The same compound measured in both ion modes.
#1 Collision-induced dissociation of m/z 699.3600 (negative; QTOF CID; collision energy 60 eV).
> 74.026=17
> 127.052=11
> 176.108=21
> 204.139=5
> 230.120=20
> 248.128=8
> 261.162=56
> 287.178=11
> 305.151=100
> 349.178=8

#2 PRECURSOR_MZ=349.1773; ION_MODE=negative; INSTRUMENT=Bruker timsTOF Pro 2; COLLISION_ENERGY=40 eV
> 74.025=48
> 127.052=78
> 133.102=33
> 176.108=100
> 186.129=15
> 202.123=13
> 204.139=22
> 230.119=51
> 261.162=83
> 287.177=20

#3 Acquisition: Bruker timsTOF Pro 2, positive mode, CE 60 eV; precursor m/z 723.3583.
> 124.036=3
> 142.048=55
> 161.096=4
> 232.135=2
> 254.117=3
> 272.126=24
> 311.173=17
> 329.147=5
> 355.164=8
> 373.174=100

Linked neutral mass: 350.1836 from 699.3600 as [2M-H]-, 350.1846 from 349.1773 as [M-H]-, 350.1845 from 723.3583 as [2M+Na]+
Question: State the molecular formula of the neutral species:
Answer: C18H26N2O5
Question: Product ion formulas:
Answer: from the [M-H]- precursor, 261.162 C15H21N2O2-; 230.119 C14H16NO2-; 176.108 C11H14NO-; 127.052 C5H7N2O2-; 74.025 C2H4NO2-
Question: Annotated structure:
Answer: CC(NC(=O)c1ccc(C(C)(C)C)cc1)C(=O)NC(C(=O)O)C(C)O
